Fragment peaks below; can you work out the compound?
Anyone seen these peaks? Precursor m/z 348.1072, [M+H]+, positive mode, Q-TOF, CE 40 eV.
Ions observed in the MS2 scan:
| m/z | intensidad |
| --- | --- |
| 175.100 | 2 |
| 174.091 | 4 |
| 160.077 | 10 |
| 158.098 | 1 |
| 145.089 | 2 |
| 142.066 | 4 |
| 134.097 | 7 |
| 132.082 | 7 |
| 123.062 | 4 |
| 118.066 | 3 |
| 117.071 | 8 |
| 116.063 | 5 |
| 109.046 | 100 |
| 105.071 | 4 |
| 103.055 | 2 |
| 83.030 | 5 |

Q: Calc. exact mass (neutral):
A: 347.0991
Q: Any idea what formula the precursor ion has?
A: C18H19FNO3S+
Q: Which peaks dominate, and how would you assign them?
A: 174.091 C11H12NO+; 109.046 C7H6F+
Q: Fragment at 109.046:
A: C7H6F+
Q: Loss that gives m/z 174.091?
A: C7H7FO2S
Q: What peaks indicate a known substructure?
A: 109.046 = fluorobenzyl
Q: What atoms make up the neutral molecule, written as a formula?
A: C18H18FNO3S
Q: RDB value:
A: 10
Q: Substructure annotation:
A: amide, benzene ring, aryl fluoride
Q: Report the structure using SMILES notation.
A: Fc1cccc(CS(=O)(=O)CC(=O)N2CCc3ccccc3C2)c1
